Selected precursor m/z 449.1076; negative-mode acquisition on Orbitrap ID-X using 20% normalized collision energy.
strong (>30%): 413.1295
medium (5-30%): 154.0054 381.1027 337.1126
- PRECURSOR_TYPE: [M+Cl]-
- Exact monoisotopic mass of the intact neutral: 414.1380
- Formula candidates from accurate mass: C19H27ClN2O4S (+0.5 ppm), C10H20F6N8OS (-0.7 ppm), C20H28ClFN2S2 (+3.7 ppm), C18H16F2N8O2 (+4.3 ppm), C19H21F3N2O5 (-5.0 ppm); 92 CHNOPSFCl formulas within 5 ppm
- Assigned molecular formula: C19H27ClN2O4S
- What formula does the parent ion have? C19H27Cl2N2O4S-
- What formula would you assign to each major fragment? 413.1295 C19H26ClN2O4S-, 381.1027 C18H22ClN2O3S-
- How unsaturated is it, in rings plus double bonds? 7
- Deduced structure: COC(=O)C(CCSC)NC(=O)C(CC(C)C)NC(=O)c1ccc(Cl)cc1
